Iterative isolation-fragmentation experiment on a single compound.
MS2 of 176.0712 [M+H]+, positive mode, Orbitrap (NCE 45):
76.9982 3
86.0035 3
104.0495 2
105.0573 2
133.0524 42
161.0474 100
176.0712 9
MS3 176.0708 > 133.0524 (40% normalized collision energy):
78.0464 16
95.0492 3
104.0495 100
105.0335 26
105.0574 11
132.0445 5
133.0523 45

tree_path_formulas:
C10H10NO2+ -(C2H3O)-> C8H7NO+
{"formula": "C10H9NO2", "class": "Isoquinolones and derivatives", "name": "4-methoxy-2h-isoquinolin-1-one", "smiles": "COc1c[nH]c(=O)c2ccccc12"}
